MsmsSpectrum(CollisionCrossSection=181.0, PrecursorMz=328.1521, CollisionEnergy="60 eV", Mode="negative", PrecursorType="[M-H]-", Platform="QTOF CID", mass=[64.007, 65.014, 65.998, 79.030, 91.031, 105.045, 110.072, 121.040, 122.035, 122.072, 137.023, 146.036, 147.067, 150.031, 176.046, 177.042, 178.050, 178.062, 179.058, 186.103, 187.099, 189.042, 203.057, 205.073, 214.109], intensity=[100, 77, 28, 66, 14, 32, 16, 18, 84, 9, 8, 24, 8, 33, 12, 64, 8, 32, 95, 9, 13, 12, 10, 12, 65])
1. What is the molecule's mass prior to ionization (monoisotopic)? 329.1600
2. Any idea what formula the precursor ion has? C15H18N7O2-
3. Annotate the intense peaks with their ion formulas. 179.058 C7H7N4O2-; 122.035 C5H4N3O-; 64.007 C3N2-
4. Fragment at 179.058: C7H7N4O2-
5. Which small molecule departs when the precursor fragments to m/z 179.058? C8H11N3
6. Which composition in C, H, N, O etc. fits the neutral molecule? C15H19N7O2
7. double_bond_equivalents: 10
8. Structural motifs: nitrile, pyrimidine
9. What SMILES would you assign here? CCc1nc2n(n1)CC(Nc1c(C#N)c(=O)n(C)c(=O)n1C)CC2
